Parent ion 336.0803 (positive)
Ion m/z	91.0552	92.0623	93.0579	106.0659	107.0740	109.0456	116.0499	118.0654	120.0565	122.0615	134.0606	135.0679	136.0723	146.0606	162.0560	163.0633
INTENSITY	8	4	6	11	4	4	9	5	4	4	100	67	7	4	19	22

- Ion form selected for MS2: [M+H]+
- Give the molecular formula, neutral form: C17H15ClFNO3
- Enter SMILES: O=C1CCc2ccc(OCCOc3ccc(F)cc3Cl)cc2N1
- Proposed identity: 7-[2-(2-chloro-4-fluorophenoxy)ethoxy]-1,2,3,4-tetrahydroquinolin-2-one
- MS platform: Bruker timsTOF Pro 2
- CE: 60 eV
- CCS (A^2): 243.5
